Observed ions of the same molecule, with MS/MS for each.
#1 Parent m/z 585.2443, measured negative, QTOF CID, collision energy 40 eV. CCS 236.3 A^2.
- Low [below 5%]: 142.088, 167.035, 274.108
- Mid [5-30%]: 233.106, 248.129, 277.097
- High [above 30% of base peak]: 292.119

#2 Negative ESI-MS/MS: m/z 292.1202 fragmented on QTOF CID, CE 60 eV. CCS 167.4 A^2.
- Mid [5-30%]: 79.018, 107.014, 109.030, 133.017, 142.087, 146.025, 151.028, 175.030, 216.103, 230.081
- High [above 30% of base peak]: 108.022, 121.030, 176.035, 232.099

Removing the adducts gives 293.1258 from 585.2443 as [2M-H]-; 293.1275 from 292.1202 as [M-H]-.
1. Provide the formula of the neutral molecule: C15H19NO5
2. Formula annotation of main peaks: from the [M-H]- precursor, 232.099 C13H14NO3-; 176.035 C9H6NO3-; 151.028 C7H5NO3-; 121.030 C7H5O2-; 108.022 C6H4O2-
3. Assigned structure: COc1ccc(O)c(C(=O)N2CCC(CC(=O)O)CC2)c1
